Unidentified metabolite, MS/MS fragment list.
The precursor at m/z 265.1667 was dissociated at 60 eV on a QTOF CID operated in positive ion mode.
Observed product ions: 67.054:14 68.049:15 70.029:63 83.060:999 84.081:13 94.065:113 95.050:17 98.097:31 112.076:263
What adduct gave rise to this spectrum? [M+H]+. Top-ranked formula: C13H20N4O2. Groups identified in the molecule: amide; lactam; imidazole. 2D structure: CCCN1C(=O)CCC(C(N)=O)C1c1cncn1C.
